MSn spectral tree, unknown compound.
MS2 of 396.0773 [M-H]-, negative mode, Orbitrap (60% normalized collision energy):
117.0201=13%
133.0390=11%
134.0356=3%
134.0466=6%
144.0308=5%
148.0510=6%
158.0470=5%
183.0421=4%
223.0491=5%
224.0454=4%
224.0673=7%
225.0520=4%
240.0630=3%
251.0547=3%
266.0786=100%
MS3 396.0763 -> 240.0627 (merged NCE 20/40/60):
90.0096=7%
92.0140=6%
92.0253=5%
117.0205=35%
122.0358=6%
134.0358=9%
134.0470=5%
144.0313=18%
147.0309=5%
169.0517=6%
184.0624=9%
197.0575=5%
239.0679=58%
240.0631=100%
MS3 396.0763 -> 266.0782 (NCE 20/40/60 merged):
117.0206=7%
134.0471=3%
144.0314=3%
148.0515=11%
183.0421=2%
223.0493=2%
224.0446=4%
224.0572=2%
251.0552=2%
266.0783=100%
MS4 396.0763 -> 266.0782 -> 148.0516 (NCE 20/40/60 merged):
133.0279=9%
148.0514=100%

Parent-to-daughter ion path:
C18H12ClFN7O- -(C8H6ClF)-> C10H6N7O-
C18H12ClFN7O- -(C6H4ClF)-> C12H8N7O- -(C5H2N4)-> C7H6N3O-
- Elemental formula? C18H13ClFN7O
- Compound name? TM-N1324
- Elucidated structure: C1(c2ccc(F)cc2Cl)CC(=O)Nc2c1c(C)nn2-c1ncnc2nc[nH]c12
